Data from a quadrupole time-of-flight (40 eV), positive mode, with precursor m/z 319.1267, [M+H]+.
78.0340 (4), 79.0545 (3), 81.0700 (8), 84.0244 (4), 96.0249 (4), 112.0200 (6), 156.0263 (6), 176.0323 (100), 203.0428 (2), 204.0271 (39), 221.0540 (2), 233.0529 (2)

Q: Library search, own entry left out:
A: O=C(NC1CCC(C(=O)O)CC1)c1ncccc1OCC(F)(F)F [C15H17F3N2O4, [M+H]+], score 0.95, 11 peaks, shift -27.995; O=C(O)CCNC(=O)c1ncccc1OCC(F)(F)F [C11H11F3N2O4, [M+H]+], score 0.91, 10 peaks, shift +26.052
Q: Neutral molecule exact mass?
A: 318.1191
Q: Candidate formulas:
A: C14H17F3N2O3 (+0.9 ppm), C12H14F4N6 (-6.9 ppm), C13H23N2O3PS (+8.6 ppm), C12H25ClFO4P (+9.8 ppm); 56 CHNOPSFCl formulas within 10 ppm
Q: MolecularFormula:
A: C14H17F3N2O3
Q: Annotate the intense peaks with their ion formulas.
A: 204.0271 C8H5F3NO2+; 176.0323 C7H5F3NO+; 81.0700 C6H9+
Q: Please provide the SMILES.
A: O=C(NCC1CCCC1O)c1ncccc1OCC(F)(F)F
